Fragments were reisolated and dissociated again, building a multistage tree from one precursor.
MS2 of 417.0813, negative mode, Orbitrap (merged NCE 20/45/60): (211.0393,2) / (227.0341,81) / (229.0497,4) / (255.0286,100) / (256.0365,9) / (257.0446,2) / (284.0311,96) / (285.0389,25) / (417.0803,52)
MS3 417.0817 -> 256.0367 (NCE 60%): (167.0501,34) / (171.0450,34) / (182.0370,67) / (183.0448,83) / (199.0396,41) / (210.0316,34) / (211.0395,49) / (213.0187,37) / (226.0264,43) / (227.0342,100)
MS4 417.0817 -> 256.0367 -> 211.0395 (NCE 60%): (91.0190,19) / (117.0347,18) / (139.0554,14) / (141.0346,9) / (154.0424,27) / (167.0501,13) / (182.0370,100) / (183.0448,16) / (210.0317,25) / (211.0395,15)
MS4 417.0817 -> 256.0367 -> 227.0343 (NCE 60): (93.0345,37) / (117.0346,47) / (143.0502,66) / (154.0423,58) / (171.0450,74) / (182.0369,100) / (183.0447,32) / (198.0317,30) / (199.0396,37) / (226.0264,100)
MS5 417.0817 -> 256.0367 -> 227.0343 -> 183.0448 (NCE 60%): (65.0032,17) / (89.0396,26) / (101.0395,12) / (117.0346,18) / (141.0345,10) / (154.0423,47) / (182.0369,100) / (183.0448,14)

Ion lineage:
C20H17O10- -(C6H9O5)-> C14H8O5- -(CHO2)-> C13H7O3-
C20H17O10- -(C6H9O5)-> C14H8O5- -(CHO)-> C13H7O4- -(CO2)-> C12H7O2-
Adduct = [M-H]-
Formula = C20H18O10
Np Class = Shikimates and Phenylpropanoids; Flavonoids; Flavonols
Smiles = c1(O)cc(O)c2c(=O)c(OC3OCC(O)C(O)C3O)c(-c3ccc(O)cc3)oc2c1
